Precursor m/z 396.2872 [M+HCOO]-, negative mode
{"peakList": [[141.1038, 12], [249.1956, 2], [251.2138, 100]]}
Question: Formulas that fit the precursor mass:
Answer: C20H37N3O2 (+1.2 ppm), C17H38FN3O3 (-2.1 ppm), C15H38ClN7 (+3.6 ppm), C13H34FN9O (+5.6 ppm); 8 CHNOPSFCl formulas within 10 ppm
Question: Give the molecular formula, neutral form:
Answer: C20H37N3O2
Question: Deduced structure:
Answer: CC(C)CNC(=O)N1CCCC(CC(=O)NC2CCCCCCC2)C1
Question: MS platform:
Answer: Bruker timsTOF Pro 2
Question: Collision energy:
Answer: 60 eV
Question: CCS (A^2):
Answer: 202.6
